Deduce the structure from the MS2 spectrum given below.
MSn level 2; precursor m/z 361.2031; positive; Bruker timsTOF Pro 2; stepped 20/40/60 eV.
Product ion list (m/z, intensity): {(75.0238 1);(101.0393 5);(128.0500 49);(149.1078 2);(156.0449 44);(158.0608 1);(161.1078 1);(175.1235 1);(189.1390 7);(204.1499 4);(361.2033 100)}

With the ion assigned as [M+H]+, the free molecule has mass 361.2031 - 1.0073 = 360.1958.
Note: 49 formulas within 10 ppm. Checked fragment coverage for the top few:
C19H25FN4O2 -0.9 ppm, 100%
C22H24N4O +2.3 ppm, 99%
C20H29N2O2P -2.3 ppm, 97%
C21H29ClN2O -2.8 ppm, 96%
C19H28N4OS -7.1 ppm, 99%
Equal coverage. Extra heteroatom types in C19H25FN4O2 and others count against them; C22H24N4O stands (+2.3 ppm, RDBE 13).
Assigned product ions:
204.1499 C12H18N3+, loss of C10H7NO
189.1390 C12H17N2+, loss of C10H8N2O
156.0449 C10H6NO+, loss of C12H19N3
128.0500 C9H6N+, loss of C13H19N3O
Candidate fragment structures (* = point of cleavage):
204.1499 *N1CCCC(c2ncc3n2CCCC3)C1
189.1390 *CCCC(C*)c1ncc2n1CCCC2
156.0449 *C(=O)c1cnc2ccccc2c1
128.0500 *c1cnc2ccccc2c1
The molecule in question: 3-(3-{5H,6H,7H,8H-imidazo[1,5-a]pyridin-3-yl}piperidine-1-carbonyl)quinoline (C22H24N4O), SMILES O=C(c1cnc2ccccc2c1)N1CCCC(c2ncc3n2CCCC3)C1.
